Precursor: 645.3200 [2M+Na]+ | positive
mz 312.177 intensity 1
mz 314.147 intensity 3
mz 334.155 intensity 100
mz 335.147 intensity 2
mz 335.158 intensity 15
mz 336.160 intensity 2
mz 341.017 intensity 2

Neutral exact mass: 311.1645
Best-fit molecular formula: C15H22FN3O3
Q: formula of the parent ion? C30H44F2N6NaO6+
Instrument: Bruker timsTOF Pro 2
Energy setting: stepped 20/40/60 eV
CCS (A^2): 239.3
